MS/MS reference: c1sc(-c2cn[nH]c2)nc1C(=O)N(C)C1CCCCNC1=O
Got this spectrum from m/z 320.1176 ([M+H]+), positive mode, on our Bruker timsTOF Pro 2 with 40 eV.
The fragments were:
| M/Z | rel_int |
| ---: | ---: |
| 84.081 | 461 |
| 98.097 | 27 |
| 106.040 | 120 |
| 150.013 | 131 |
| 178.007 | 1000 |
| 191.039 | 43 |
| 196.018 | 56 |
| 209.049 | 45 |
